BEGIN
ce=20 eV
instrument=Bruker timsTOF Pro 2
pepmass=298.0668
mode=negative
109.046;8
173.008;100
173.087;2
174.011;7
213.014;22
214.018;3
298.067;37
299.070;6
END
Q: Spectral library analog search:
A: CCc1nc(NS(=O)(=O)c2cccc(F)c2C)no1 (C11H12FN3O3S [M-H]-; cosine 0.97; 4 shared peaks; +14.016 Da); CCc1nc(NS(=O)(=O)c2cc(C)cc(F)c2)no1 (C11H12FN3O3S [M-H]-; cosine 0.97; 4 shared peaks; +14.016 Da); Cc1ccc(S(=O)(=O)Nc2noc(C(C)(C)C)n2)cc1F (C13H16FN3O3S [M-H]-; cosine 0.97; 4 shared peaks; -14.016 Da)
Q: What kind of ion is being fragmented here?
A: [M-H]-
Q: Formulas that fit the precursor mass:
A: C12H14FN3O3S (+0.3 ppm), C11H19ClFNO3S (-5.8 ppm), C12H11F2N3O4 (+7.7 ppm), C20H13NS (-9.3 ppm); 50 CHNOPSFCl formulas within 10 ppm
Q: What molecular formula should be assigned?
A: C12H14FN3O3S
Q: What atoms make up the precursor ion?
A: C12H13FN3O3S-
Q: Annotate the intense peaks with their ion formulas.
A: 173.008 C7H6FO2S-; 109.046 C7H6F-
Q: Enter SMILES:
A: Cc1c(F)cccc1S(=O)(=O)Nc1noc(C(C)C)n1
Q: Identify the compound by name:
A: 3-fluoro-2-methyl-N-[5-(propan-2-yl)-1,2,4-oxadiazol-3-yl]benzene-1-sulfonamide
